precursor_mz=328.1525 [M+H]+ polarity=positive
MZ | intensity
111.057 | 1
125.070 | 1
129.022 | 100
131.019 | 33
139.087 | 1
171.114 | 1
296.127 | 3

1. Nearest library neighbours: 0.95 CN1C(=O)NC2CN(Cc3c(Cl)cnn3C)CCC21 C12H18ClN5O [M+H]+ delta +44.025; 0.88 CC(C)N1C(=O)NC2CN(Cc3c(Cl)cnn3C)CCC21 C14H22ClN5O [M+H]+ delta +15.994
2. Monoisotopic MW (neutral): 327.1462
3. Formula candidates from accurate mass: C13H22N5O3P (-2.5 ppm), C14H22ClN5O2 (-3.0 ppm), C10H17F4N7O (+6.6 ppm), C23H18FN (+8.9 ppm); 43 CHNOPSFCl formulas within 10 ppm
4. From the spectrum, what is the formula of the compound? C14H22ClN5O2
5. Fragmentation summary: 129.022 C5H6ClN2+
6. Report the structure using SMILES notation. COCCN1C(=O)NC2CN(Cc3c(Cl)cnn3C)CCC21
7. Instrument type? Bruker timsTOF Pro 2
8. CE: 40 eV
9. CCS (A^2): 168.6
